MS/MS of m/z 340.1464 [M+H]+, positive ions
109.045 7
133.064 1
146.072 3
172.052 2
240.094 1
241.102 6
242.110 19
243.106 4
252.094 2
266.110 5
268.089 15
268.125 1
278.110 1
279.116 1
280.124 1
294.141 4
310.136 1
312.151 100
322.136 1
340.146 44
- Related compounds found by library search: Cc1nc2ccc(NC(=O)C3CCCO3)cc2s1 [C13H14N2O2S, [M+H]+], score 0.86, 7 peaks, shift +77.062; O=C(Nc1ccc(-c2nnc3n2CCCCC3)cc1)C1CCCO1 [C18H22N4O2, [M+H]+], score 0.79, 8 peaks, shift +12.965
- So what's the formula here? C19H18FN3O2
- Any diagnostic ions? 109.045 = fluorobenzyl
- Structure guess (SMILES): c1(Cc2ccccc2F)nc2cc(NC(=O)C3CCCO3)ccc2[nH]1
- MS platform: Bruker timsTOF Pro 2
- Energy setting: 40 eV
- Collision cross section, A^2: 188.5
